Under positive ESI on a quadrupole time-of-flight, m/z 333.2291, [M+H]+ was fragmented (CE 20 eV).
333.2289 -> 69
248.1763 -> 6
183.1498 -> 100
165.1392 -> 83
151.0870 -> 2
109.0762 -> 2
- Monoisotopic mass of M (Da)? 332.2212
- Candidate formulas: C18H28N4O2 (+1.8 ppm), C13H28F4N4O (+5.7 ppm), C17H32O6 (+5.8 ppm), C11H25FN10O (+6.4 ppm); 16 CHNOPSFCl formulas within 10 ppm
- Empirical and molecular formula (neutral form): C18H28N4O2
- For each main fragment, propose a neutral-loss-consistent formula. 248.1763 C14H22N3O+; 183.1498 C10H19N2O+; 165.1392 C10H17N2+
- In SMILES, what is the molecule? Cc1c(CCC(=O)N2CCCCC2CN2CCCC2=O)cnn1C
- Which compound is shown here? 1-({1-[3-(1,5-dimethyl-1H-pyrazol-4-yl)propanoyl]piperidin-2-yl}methyl)pyrrolidin-2-one
